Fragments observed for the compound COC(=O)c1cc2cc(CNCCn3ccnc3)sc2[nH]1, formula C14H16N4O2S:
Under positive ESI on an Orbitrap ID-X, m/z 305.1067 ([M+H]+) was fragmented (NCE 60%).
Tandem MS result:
# high, > 30 %
180.011
# mid, 5–30 %
134.006	69.045
# low, ≤ 5 %
194.027	162.012
